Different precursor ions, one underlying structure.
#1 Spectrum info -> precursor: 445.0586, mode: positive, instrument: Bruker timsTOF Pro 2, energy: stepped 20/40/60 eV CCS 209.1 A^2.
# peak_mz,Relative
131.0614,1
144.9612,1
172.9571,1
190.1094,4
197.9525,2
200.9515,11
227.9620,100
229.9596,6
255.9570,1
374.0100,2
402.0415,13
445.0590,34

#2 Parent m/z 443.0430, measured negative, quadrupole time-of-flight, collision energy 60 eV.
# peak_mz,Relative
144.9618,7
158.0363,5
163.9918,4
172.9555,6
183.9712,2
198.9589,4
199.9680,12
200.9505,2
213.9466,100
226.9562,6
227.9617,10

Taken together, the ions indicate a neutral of 444.0513 from 445.0586 as [M+H]+, 444.0503 from 443.0430 as [M-H]-.
Formula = C19H14Cl2N6O3
Fragments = from the [M+H]+ precursor, 227.9620 C9H4Cl2NO2+, 200.9515 C8H3Cl2O2+, 190.1094 C9H12N5+
Smiles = CCn1nnnc1-c1cccc(NC(=O)CN2C(=O)c3cc(Cl)c(Cl)cc3C2=O)c1
